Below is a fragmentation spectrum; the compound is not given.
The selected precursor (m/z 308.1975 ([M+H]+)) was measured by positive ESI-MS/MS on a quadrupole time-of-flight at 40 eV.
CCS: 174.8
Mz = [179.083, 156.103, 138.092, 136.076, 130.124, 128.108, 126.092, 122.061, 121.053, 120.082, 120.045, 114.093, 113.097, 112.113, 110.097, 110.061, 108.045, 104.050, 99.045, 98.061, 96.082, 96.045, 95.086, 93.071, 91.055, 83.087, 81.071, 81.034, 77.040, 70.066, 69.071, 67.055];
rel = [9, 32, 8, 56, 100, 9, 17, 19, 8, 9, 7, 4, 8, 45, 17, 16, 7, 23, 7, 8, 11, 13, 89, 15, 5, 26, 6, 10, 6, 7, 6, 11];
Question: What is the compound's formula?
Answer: C16H25N3O3
Question: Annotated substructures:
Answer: alcohol, methoxy, urea, pyridine, pyrrolidine
Question: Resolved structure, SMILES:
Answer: COc1ncccc1CCNC(=O)N1CC(C)C(C)(CO)C1
